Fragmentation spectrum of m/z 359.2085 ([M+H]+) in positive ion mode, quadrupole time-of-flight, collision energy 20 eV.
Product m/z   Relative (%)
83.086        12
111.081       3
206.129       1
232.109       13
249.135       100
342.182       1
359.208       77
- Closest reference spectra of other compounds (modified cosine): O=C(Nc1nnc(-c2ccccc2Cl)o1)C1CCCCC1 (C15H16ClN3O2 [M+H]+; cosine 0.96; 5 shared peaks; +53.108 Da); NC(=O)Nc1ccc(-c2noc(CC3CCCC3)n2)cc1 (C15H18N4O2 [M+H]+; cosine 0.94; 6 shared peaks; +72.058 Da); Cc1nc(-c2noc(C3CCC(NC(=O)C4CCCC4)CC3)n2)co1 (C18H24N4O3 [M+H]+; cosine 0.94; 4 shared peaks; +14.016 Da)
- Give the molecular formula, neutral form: C19H26N4O3
- Compound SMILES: NC(=O)c1ccc(C(=O)N2CCC(NC(=O)C3CCCCC3)CC2)cn1
